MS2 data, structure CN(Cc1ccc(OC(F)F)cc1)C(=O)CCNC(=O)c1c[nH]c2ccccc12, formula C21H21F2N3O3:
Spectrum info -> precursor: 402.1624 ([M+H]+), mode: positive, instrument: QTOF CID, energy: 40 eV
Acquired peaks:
107.050 / 9
116.051 / 3
144.045 / 100
157.047 / 100
242.099 / 8
259.126 / 10
